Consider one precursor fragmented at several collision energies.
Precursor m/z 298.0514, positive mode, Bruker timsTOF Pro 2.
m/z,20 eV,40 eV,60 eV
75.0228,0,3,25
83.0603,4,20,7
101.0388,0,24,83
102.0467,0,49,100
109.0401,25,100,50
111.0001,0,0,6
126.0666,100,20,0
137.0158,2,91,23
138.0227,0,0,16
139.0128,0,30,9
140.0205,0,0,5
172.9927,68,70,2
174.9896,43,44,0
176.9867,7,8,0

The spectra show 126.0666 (C5H8N3O+) as the strongest signal at low energy, with 102.0467 (C8H6+) taking its place at high energy.
ADDUCT: [M+H]+
FRAGMENTS: 172.9927 C8H7Cl2+, 138.0227 C8H7Cl+, 137.0158 C8H6Cl+, 126.0666 C5H8N3O+, 109.0401 C5H5N2O+, 102.0467 C8H6+, 101.0388 C8H5+, 83.0603 C4H7N2+
FORMULA: C13H13Cl2N3O
SMILES: CC(NC(=O)c1cnn(C)c1)c1ccc(Cl)c(Cl)c1
